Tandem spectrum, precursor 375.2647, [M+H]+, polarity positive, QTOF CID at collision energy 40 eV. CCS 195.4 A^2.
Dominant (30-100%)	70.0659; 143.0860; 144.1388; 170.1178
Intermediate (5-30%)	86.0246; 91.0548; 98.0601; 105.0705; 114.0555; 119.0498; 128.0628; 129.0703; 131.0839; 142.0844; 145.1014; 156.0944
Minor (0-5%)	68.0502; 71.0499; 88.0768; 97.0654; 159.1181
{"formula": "C22H34N2O3", "smiles": "Cc1ccccc1C1(CNC(=O)N2CCC(OCC(C)C)C2)CCOCC1"}
